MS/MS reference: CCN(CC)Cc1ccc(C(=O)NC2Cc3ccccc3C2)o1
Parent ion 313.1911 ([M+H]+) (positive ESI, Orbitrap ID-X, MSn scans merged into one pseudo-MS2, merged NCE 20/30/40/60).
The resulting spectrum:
m/z (Th) | I(rel) | ion
:-: | :-: | :-:
96.0443 | 100 | C5H6NO+
51.0229 | 86 | C4H3+
124.0392 | 79 | C6H6NO2+
79.0177 | 76 | C5H3O+
115.0541 | 70 | C9H7+
81.0334 | 66 | C5H5O+
53.0385 | 63 | C4H5+
130.0650 | 61 | C9H8N+
